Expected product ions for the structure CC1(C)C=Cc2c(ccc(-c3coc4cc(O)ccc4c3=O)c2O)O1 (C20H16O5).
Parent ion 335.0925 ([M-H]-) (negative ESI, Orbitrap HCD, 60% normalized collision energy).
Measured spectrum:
**Abundant [over 30%]** 91.018; 93.034; 107.050; 135.008; 183.044; 199.076; 291.102; 305.045; 319.060; 335.092
**Less abundant [5 to 30%]** 182.037; 213.055; 227.034; 231.081; 261.055; 275.071
